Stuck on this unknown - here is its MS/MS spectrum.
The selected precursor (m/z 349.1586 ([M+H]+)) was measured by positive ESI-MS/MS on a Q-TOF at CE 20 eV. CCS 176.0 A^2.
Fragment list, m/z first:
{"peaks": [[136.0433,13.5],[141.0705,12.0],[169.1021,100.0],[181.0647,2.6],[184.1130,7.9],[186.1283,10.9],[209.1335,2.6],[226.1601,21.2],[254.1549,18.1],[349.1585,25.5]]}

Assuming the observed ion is [M+H]+, M is 349.1586 - 1.0073 = 348.1513 Da.
68 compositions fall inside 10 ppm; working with C18H24N2O3S (+1.6 ppm; RDBE 8).
Fragment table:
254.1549 C17H20NO+, loss of CH5NO2S
226.1601 C16H20N+, loss of C2H5NO3S
169.1021 C13H13+, loss of C5H12N2O3S
141.0705 C11H9+, loss of C7H16N2O3S
136.0433 C4H10NO2S+, loss of C14H15NO
The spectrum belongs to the C18H24N2O3S compound CC(Cc1ccc2ccccc2c1)NC(=O)C(C)(C)NS(C)(=O)=O.
